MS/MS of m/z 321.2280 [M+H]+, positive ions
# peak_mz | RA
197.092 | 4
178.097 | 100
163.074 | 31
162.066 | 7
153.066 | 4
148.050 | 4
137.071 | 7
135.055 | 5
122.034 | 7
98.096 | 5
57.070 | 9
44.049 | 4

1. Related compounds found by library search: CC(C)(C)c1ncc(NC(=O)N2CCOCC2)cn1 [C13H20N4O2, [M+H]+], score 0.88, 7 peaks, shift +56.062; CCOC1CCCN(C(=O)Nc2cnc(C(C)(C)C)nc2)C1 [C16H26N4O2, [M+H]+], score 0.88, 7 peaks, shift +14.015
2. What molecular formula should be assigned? C17H28N4O2
3. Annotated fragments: 178.097 C9H12N3O+; 163.074 C8H9N3O+; 162.066 C8H8N3O+; 137.071 C7H9N2O+; 135.055 C7H7N2O+; 122.034 C5H4N3O+; 98.096 C6H12N+; 57.070 C4H9+
4. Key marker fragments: 57.070 = butyl cation
5. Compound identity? N-(2-tert-butylpyrimidin-5-yl)-3-(ethoxymethyl)piperidine-1-carboxamide
6. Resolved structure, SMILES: CCOCC1CCCN(C(=O)Nc2cnc(C(C)(C)C)nc2)C1
7. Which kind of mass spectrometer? Orbitrap ID-X
8. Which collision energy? NCE 60%
